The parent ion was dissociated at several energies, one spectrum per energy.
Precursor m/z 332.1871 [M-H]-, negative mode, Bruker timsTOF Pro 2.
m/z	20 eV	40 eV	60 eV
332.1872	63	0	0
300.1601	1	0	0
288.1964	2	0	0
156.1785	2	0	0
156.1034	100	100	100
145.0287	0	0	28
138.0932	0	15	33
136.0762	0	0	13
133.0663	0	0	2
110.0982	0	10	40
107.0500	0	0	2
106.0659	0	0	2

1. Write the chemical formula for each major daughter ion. 156.1034 C8H14NO2-, 138.0932 C8H12NO-, 136.0762 C8H10NO-, 110.0982 C7H12N-
2. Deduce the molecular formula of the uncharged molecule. C19H27NO4
3. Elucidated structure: COc1cccc(C(C)CC(=O)N2CCCCC2CCC(=O)O)c1
